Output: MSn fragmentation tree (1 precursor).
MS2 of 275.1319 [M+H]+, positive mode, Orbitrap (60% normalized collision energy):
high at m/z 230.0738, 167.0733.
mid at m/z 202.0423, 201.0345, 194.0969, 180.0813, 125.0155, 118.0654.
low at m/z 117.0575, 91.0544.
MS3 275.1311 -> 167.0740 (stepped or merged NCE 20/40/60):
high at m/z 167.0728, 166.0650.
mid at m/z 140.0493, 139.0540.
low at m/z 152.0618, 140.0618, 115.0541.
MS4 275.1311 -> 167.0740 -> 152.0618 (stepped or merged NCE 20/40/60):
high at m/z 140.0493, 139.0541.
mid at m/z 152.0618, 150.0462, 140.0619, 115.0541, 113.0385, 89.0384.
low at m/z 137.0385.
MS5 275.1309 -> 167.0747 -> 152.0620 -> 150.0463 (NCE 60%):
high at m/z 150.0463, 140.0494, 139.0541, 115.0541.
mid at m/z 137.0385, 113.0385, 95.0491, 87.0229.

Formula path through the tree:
C16H20ClN2+ -(C4H11ClN)-> C12H9N+ -(HN)-> C12H8+
Question: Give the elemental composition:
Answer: C16H19ClN2
Question: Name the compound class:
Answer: Pyridines and derivatives / Pheniramines
Question: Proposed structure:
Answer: CN(C)CCC(c1ccc(Cl)cc1)c1ccccn1
Question: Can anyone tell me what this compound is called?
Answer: Dexchlorpheniramine
